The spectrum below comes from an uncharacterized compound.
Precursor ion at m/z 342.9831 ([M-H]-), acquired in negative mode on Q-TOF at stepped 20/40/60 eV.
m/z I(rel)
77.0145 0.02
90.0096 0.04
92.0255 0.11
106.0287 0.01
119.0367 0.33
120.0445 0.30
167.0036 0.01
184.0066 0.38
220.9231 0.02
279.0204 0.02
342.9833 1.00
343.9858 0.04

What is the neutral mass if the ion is [M-H]-? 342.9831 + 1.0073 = 343.9904 Da.
Taking C12H10Cl2N4O2S from the 132 candidates at 10 ppm (+0.7 ppm error, RDBE 9).
The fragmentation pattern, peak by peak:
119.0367 C5H3N4-, loss of C7H6Cl2O2S
92.0255 C4H2N3-, loss of C8H7Cl2NO2S
90.0096 C4N3-, loss of C8H9Cl2NO2S
All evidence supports C12H10Cl2N4O2S with the connectivity Cn1cc(C#N)c(NS(=O)(=O)Cc2ccc(Cl)cc2Cl)n1.
